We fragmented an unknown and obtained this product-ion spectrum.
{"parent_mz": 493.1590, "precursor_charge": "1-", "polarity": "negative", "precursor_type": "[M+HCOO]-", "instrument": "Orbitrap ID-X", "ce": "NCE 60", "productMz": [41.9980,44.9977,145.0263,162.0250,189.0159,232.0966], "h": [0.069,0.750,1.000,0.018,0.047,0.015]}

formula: C23H23F3N2O4
smiles: CC1(C(=O)NCc2ccc3c(c2)OCO3)CCN(C(=O)c2ccccc2C(F)(F)F)CC1
name: N-[(2H-1,3-BENZODIOXOL-5-YL)METHYL]-4-METHYL-1-[2-(TRIFLUOROMETHYL)BENZOYL]PIPERIDINE-4-CARBOXAMIDE
